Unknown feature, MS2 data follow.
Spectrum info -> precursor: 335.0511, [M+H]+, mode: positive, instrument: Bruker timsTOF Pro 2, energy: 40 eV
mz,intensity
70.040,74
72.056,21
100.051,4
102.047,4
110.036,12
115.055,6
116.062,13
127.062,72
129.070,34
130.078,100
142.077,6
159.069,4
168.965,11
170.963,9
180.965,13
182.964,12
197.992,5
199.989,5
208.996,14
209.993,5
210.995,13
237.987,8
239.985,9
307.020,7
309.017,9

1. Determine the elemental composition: C14H15BrN4O
2. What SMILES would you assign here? O=C(Cn1cncn1)NC1(c2cccc(Br)c2)CCC1
